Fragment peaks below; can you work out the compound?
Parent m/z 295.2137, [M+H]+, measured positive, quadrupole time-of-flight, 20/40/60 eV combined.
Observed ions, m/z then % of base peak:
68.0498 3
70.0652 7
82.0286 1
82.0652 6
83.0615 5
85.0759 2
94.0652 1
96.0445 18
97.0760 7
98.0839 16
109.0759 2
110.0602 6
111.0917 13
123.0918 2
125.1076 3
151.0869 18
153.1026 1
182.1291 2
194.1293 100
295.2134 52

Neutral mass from [M+H]+: 295.2137 - 1.0073 = 294.2064 Da.
There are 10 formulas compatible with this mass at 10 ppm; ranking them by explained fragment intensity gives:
C15H26N4O2 +2.9 ppm, 98%
C8H23FN10O +8.1 ppm, 75%
C10H27ClN8 +5.8 ppm, 58%
C8H26N10S +0.5 ppm, 27%
C10H24F2N8 -9.4 ppm, 27%
Going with C15H26N4O2 here - most fragments fit it, +2.9 ppm off, RDBE 5.
Main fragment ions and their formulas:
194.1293 C10H16N3O+, loss of C5H11NO
151.0869 C8H11N2O+, loss of C7H16N2O
111.0917 C6H11N2+, loss of C9H16N2O2
110.0602 C6H8NO+, loss of C9H19N3O
98.0839 C5H10N2+, loss of C10H17N2O2
97.0760 C5H9N2+, loss of C10H18N2O2
96.0445 C5H6NO+, loss of C10H21N3O
82.0652 C5H8N+, loss of C10H19N3O2
70.0652 C4H8N+, loss of C11H19N3O2
The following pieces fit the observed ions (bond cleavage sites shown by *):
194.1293 *CN1CCN(Cc2cc(C)no2)CC1
96.0445 *Cc1cc(C)no1
Confirmed: Cc1cc(CN2CCN(CCC(=O)NC(C)C)CC2)on1 (C15H26N4O2).
